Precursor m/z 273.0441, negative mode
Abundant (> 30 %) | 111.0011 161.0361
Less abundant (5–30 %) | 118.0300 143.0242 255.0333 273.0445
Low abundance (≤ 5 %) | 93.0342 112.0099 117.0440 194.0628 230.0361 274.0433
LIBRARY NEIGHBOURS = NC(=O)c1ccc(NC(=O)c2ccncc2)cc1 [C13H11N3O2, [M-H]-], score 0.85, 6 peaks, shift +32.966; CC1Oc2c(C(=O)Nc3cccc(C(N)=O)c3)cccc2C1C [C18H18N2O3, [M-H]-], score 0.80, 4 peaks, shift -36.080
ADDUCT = [M-H]-
CANDIDATE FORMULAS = C14H11ClN2O2 (+1.7 ppm), C12H16ClO3P (-4.3 ppm), C7H13F2N2O5P (-6.0 ppm), C9H11FN4O3S (-8.1 ppm); 46 CHNOPSFCl formulas within 10 ppm
FORMULA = C14H11ClN2O2
SMILES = NC(=O)c1ccc(NC(=O)c2ccc(Cl)cc2)cc1
NAME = 4-(4-chlorobenzamido)benzamide
INSTRUMENT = Bruker timsTOF Pro 2
COLLISION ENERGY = 40 eV
CCS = 162.4
